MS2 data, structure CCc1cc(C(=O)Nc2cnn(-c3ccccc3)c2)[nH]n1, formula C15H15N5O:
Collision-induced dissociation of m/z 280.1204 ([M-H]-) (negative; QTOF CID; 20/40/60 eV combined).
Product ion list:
280.121 100 C15H14N5O-
253.110 47
95.062 18 C5H7N2-
157.041 16
187.063 7 C9H7N4O-
226.098 6
184.052 5 C10H6N3O-
134.073 5
131.062 3
65.015 2 C3HN2-
122.048 2
224.069 2
Collision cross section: 172.7
